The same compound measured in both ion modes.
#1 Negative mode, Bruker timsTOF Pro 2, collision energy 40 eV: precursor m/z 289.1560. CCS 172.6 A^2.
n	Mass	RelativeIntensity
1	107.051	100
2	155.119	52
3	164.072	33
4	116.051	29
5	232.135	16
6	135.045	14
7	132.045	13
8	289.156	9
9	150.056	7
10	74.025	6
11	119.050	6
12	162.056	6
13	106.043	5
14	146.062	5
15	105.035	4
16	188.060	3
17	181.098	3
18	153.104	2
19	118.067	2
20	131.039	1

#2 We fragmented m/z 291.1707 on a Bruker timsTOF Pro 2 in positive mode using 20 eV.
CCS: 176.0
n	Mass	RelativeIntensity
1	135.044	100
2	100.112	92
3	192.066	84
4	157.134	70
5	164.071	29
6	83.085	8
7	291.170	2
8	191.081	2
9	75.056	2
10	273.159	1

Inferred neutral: 290.1633 from 289.1560 as [M-H]-, 290.1634 from 291.1707 as [M+H]+
- Formula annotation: C16H22N2O3
- Key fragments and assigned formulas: from the [M-H]- precursor, 164.072 C9H10NO2-; 155.119 C8H15N2O-; 135.045 C8H7O2-; 116.051 C8H6N-; 107.051 C7H7O-
- Which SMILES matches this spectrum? Cc1ccc(O)c(C(=O)NCC(=O)NC2CCCCC2)c1
